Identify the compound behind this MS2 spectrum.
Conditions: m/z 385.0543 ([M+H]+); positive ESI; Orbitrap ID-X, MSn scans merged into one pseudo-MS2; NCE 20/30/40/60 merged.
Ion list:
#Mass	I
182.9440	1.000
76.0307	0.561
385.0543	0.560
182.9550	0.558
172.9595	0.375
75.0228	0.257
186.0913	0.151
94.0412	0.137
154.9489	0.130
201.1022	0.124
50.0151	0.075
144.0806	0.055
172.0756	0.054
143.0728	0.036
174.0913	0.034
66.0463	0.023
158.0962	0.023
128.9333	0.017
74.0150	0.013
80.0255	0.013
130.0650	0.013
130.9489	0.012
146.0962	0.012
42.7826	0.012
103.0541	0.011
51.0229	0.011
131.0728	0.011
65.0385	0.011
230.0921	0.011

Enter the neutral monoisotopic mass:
384.0473
Any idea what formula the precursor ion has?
C19H18BrN2O2+
Which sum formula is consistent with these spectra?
C19H17BrN2O2
Classification:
Benzenoids / Benzene and substituted derivatives
Which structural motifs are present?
amide; lactam; benzene ring; pyrrolidine; aryl bromide
SMILES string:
CN1C(=O)C2(CCN(C(=O)c3cccc(Br)c3)C2)c2ccccc21
